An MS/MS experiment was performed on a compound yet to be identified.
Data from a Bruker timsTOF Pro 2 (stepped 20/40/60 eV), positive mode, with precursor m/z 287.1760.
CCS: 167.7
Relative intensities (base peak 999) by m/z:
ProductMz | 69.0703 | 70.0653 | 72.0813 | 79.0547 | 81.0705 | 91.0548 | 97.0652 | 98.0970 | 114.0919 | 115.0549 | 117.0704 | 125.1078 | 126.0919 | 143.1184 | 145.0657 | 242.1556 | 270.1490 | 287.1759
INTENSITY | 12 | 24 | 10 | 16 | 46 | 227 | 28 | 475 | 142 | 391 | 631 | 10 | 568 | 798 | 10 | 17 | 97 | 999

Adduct [M+H-NH3]+ -> M = 287.1760 + 16.0193 = 303.1953 Da
A 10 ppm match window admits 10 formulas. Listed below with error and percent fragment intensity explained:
C14H26FN3O3 -1.8 ppm, 68%
C17H25N3O2 +2.0 ppm, 100%
C12H25F4N3O +6.3 ppm, 44%
C10H22FN9O +7.1 ppm, 88%
C14H29N3O2S -9.2 ppm, 67%
Fragment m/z 242.1556 (C16H20NO+) is derivable from C17H25N3O2 only; C10H22FN9O lacks the atoms for it.
Top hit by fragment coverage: C17H25N3O2 [+2.0 ppm, RDBE 7]
MS2 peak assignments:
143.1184 C7H15N2O+, loss of C10H8O
126.0919 C7H12NO+, loss of C10H11NO
117.0704 C9H9+, loss of C8H14N2O2
115.0549 C9H7+, loss of C8H16N2O2
98.0970 C6H12N+, loss of C11H11NO2
Annotated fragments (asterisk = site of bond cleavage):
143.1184 *N1CC(C(N)=O)CCC1C
117.0704 *CCC(*)c1ccccc1
115.0549 *CCC(*)c1ccccc1
98.0970 *C1CCC(C)N(*)C1
On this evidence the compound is 1-(4-amino-4-phenylbutanoyl)-6-methylpiperidine-3-carboxamide (C17H25N3O2), SMILES CC1CCC(C(N)=O)CN1C(=O)CCC(N)c1ccccc1.
